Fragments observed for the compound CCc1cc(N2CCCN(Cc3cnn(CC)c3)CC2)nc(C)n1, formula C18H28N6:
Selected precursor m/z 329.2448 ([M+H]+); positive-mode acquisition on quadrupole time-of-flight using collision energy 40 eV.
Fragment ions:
BIG PEAKS (above 30% of base peak): [109.077 [C6H9N2+]]
MID-SIZE PEAKS (5-30%): [81.046 [C4H5N2+], 123.092 [C7H11N2+], 164.119 [C9H14N3+], 165.126 [C9H15N3+]]
SMALL PEAKS (below 5%): [150.103 [C8H12N3+]]
